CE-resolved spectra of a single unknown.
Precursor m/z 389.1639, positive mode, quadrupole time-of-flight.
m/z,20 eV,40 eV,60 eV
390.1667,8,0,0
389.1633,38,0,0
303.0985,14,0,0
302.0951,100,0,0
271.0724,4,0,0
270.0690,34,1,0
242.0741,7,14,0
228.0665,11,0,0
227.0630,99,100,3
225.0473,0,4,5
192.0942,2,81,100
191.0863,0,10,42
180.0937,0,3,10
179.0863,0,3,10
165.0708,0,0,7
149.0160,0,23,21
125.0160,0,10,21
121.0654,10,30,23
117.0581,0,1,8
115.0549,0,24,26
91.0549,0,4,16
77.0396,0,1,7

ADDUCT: [M+H]+
FORMULA: C21H25ClN2O3
SMILES: C(OC)(C(=O)NCC(c1ccc(Cl)cc1)N1CCOCC1)c1ccccc1
NAME: N-[2-(4-chlorophenyl)-2-(morpholin-4-yl)ethyl]-2-methoxy-2-phenylacetamide
